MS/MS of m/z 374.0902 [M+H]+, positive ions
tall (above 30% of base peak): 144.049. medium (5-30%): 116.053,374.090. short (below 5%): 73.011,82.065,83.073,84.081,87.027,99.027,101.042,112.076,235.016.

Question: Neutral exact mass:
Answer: 373.0820
Question: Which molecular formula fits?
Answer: C14H14F3N5O2S
Question: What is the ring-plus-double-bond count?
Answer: 9
Question: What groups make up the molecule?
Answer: lactam; thioether; benzene ring; trifluoromethyl
Question: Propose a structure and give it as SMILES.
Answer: O=C1NCCCCC1Sc1nnnn1-c1ccc(OC(F)(F)F)cc1
Question: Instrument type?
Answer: Bruker timsTOF Pro 2
Question: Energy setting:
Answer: 20/40/60 eV combined
Question: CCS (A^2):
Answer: 181.7
